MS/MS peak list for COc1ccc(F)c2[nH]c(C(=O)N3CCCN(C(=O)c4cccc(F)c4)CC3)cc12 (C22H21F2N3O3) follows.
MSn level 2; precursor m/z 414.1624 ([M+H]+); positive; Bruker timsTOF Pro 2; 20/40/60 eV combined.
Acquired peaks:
strong (>30%): 123.025 164.051 192.046 249.104
medium (5-30%): 95.030 137.040 180.083 223.125 414.163
weak (<5%): 149.028 177.023
